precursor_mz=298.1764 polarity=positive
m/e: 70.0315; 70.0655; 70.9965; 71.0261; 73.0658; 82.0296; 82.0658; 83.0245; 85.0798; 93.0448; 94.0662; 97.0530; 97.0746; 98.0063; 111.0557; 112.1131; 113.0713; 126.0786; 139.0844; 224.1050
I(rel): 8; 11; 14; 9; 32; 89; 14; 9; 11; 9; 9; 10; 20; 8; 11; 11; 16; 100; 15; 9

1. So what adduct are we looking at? [M+H]+
2. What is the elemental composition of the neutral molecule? C14H23N3O4
3. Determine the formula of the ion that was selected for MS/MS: C14H24N3O4+
4. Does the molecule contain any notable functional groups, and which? amide, alcohol
5. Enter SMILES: CC(C)c1nnc(COC2CN(C(=O)C(O)C(C)C)C2)o1
6. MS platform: Bruker timsTOF Pro 2
7. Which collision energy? 60 eV
8. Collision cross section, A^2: 170.1
